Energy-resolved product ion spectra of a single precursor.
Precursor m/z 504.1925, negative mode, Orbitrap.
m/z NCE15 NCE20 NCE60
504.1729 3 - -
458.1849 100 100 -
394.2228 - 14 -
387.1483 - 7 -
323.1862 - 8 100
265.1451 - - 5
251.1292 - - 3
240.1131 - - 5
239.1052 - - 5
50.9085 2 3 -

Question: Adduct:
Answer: [M+HCOO]-
Question: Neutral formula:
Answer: C22H29N5O4S
Question: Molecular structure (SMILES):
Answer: CC1COCCN1c1nc(-c2ccc(NC(=O)NCC)cc2)nc2c1CS(=O)(=O)C2(C)C
